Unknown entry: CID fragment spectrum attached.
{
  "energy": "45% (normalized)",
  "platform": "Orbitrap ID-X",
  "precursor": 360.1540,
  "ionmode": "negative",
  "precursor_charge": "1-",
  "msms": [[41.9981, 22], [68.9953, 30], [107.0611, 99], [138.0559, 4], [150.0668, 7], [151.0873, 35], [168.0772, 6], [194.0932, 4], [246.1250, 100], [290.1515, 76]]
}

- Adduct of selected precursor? [M-H]-
- Based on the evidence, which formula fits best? C16H22F3N3O3
- What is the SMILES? [nH]1nc(C(=O)NC2CCC(O)(C(F)(F)F)CC2)c2c1C(C)OC(C)C2
